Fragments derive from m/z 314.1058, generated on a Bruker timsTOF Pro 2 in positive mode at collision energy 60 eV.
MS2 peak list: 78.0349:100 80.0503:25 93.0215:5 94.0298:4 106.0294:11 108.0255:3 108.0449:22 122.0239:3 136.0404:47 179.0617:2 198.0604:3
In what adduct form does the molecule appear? [M+H]+
Determine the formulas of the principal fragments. 198.0604 C12H7FN2+; 136.0404 C7H6NO2+; 108.0449 C6H6NO+; 108.0255 C6H3FN+
Formula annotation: C15H12FN5O2
Predicted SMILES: COc1ncccc1C(=O)Nc1cc(-c2nc[nH]n2)ccc1F
